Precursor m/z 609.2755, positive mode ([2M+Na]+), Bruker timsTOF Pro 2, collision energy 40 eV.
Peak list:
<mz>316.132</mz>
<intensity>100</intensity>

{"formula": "C16H20FNO3", "fragments": "316.132 C16H20FNNaO3+"}
